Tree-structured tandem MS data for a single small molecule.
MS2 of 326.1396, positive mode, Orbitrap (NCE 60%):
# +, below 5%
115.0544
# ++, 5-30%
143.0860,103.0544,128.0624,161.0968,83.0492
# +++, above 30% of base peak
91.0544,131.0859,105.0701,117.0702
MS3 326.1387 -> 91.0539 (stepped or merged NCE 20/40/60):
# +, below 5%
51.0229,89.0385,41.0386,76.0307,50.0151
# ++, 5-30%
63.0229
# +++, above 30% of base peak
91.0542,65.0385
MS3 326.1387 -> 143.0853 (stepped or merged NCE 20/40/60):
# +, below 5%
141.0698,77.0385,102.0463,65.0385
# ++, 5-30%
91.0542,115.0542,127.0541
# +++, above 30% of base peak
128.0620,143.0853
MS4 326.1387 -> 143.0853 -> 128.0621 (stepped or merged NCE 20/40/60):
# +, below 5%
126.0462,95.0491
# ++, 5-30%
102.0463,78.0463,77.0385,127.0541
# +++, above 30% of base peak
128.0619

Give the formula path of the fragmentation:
C19H20NO4+ -(C12H13NO4)-> C7H7+
C19H20NO4+ -(C8H9NO4)-> C11H11+ -(CH3)-> C10H8+
adduct	[M+H]+
formula	C19H19NO4
smiles	O=C(Nc1ccc2c(c1)OCO2)C1(c2ccccc2)CCOCC1
